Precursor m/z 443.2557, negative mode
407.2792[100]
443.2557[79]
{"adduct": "[M+Cl]-", "candidate_formulas": "C25H41FOS (+0.2 ppm), C18H41N4O4P (-0.6 ppm), C22H39F3O3 (+2.9 ppm), C24H40O5 (-3.1 ppm), C20H36F4N4 (-3.2 ppm); 14 CHNOPSFCl formulas within 5 ppm", "formula": "C24H40O5", "fragments": "407.2792 C24H39O5-", "rdbe": "5", "class": "Steroids and steroid derivatives / Bile acids, alcohols and derivatives", "np_class": "Terpenoids; Steroids", "name": "cholic acid", "smiles": "CC(CCC(=O)O)C1CCC2C3C(O)CC4CC(O)CCC4(C)C3CC(O)C12C", "reported_from": "Homo sapiens, Caenorhabditis elegans", "instrument": "Orbitrap ID-X", "collision_energy": "stepped or merged NCE 20/30/60"}
